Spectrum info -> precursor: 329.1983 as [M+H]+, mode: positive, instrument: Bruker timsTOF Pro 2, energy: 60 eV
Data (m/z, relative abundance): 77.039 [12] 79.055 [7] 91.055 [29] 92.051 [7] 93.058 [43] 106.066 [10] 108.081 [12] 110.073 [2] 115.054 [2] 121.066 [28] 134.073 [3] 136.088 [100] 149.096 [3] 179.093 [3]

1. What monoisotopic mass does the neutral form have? 328.1899
2. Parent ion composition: C18H25N4O2+
3. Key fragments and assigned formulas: 136.088 C7H10N3+; 121.066 C8H9O+; 108.081 C7H10N+; 106.066 C7H8N+; 93.058 C6H7N+; 91.055 C7H7+; 79.055 C6H7+; 77.039 C6H5+
4. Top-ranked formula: C18H24N4O2
5. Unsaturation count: 9
6. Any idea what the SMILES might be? COc1ccccc1C(C)(C)C(=O)NC1CCc2nnn(C)c2C1
